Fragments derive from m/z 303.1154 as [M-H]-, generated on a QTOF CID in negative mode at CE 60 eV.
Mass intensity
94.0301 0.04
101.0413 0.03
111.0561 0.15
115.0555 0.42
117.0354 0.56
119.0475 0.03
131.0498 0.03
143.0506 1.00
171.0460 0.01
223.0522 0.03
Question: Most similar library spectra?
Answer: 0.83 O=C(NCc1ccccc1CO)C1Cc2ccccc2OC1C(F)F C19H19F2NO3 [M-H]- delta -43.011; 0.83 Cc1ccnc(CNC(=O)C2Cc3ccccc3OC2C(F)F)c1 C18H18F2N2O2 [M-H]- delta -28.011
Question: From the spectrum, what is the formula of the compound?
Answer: C16H17FN2O3
Question: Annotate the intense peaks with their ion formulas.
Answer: 143.0506 C10H7O-; 115.0555 C9H7-; 111.0561 C5H7N2O-
Question: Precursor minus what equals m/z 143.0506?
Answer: C6H9FN2O2
Question: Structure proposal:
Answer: Cc1oc2ccccc2c1CC(=O)N1CC(F)CC1C(N)=O
